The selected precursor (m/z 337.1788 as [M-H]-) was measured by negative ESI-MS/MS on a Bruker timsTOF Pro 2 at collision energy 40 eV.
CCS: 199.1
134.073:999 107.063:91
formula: C18H22N6O
precursor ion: C18H21N6O-
rdbe: 11
groups: urea; pyridine; pyrrolidine; pyrimidine
smiles: O=C(NCc1ccc(N2CCCC2)nc1)Nc1cnc(C2CC2)nc1
name: 1-(2-cyclopropylpyrimidin-5-yl)-3-{[6-(pyrrolidin-1-yl)pyridin-3-yl]methyl}urea
